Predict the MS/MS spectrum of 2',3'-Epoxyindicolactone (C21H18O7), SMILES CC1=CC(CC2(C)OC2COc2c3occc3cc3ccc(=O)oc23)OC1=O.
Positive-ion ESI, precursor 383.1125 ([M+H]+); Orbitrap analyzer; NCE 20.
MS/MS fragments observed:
tall | 135.0806 163.0755 203.0342
medium | 107.0856 136.0885 145.0650 181.0863 215.0344 337.1072 347.0915 365.1019 383.1125
short | 95.0493 117.0700 146.0728 153.0912 355.1187
